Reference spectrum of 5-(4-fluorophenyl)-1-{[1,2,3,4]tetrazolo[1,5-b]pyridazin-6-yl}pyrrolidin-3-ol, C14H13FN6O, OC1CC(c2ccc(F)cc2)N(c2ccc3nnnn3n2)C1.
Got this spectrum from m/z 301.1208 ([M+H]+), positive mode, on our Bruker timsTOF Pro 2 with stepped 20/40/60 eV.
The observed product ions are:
301.1209 100
245.1091 26
227.0989 8
200.0881 12
179.0683 24
133.0457 14
123.0572 8
109.0452 15
